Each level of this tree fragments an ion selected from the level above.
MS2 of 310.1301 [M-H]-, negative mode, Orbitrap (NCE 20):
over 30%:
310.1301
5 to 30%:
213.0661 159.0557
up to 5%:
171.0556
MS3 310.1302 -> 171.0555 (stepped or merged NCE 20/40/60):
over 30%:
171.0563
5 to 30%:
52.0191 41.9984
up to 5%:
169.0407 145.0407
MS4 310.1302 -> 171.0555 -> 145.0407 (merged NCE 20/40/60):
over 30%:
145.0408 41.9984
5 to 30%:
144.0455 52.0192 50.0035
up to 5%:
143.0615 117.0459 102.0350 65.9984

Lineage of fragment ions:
C16H16N5O2- -(C6H9N3O)-> C10H7N2O- -(C2H2)-> C8H5N2O-
FORMULA	C16H17N5O2
SMILES	Cn1cc(NC(=O)CCCc2nc(=O)c3ccccc3[nH]2)cn1
